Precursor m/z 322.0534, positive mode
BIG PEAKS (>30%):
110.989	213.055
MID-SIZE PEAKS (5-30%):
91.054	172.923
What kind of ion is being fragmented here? [M+H]+
Which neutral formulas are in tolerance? C18H11NO3S (+0.5 ppm), C11H11N7OS2 (-1.6 ppm), C10H10ClF6N3 (-1.9 ppm); 40 CHNOPSFCl formulas within 5 ppm
Which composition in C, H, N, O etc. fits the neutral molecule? C18H11NO3S
Major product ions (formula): 110.989 C5H3OS+
Please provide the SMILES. c1ccc2c(=O)c3ccc(NC(=O)c4cccs4)cc3oc2c1
Instrument: Orbitrap ID-X
Which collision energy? NCE 60
